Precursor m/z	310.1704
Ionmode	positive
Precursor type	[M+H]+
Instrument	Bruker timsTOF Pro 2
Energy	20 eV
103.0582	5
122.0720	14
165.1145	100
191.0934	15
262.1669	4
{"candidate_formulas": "C14H29ClNO2P (+2.2 ppm), C14H23N5OS (+2.6 ppm), C12H25FN3O3P (+4.4 ppm); 21 CHNOPSFCl formulas within 10 ppm", "formula": "C14H23N5OS", "precursor_ion": "C14H24N5OS+", "smiles": "CCC(CSC)NC(=O)N1CCN(c2ncccn2)CC1", "name": "N-[1-(methylsulfanyl)butan-2-yl]-4-(pyrimidin-2-yl)piperazine-1-carboxamide"}
